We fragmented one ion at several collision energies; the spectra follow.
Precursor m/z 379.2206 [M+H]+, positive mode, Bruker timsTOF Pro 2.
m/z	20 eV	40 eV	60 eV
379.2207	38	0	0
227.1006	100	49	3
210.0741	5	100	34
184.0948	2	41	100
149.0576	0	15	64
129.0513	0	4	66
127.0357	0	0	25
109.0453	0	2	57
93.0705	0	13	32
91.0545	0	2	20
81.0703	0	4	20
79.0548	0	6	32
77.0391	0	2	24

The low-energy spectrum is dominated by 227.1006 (C8H14F3N2O2+), the high-energy spectrum by 184.0948 (C7H13F3NO+).
- Which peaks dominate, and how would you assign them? 227.1006 C8H14F3N2O2+, 210.0741 C8H11F3NO2+, 184.0948 C7H13F3NO+, 149.0576 C7H8F3+, 129.0513 C7H7F2+, 91.0545 C7H7+, 81.0703 C6H9+, 79.0548 C6H7+
- Based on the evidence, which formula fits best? C18H29F3N2O3
- Can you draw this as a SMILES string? O=C(NC1CCOC2(CCCCC2)C1)N1CCCC(C(O)C(F)(F)F)C1
- Best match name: N-{1-oxaspiro[5.5]undecan-4-yl}-3-(2,2,2-trifluoro-1-hydroxyethyl)piperidine-1-carboxamide
